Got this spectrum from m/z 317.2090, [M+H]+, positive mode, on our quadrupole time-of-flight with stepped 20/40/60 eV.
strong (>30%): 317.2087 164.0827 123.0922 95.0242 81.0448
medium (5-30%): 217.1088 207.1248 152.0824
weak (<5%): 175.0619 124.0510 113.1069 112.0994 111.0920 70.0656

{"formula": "C16H24N6O", "smiles": "[nH]1ccc(C(=O)N2CCCN(Cc3nccn3C(C)C)CC2)n1"}
